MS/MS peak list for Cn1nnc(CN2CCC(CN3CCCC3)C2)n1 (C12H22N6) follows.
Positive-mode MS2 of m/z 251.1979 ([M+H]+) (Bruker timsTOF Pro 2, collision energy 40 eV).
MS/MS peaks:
# S 30-100%
84.0808
# M 5-30%
124.1125 155.1543
# W 0-5%
96.0809 69.0443
